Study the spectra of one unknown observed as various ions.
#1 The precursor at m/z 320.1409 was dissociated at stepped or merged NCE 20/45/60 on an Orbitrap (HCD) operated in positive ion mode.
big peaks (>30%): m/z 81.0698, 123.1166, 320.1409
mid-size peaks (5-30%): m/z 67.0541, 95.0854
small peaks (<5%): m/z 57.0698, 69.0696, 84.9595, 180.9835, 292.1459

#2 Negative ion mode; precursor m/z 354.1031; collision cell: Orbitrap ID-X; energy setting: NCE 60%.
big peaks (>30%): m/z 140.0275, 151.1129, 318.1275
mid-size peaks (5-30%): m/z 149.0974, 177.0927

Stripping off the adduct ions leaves 319.1336 from 320.1409 as [M+H]+, 319.1337 from 354.1031 as [M+Cl]-.
Anyone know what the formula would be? C18H22ClNO2
Which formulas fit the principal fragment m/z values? from the [M+Cl]- precursor, 318.1275 C18H21ClNO2-; 177.0927 C11H13O2-; 151.1129 C10H15O-; 149.0974 C10H13O-; 140.0275 C7H7ClN-
Structure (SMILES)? C1(=O)CC2(C(=O)Nc3ccc(C)c(Cl)c3)CCC1(C)C2(C)C
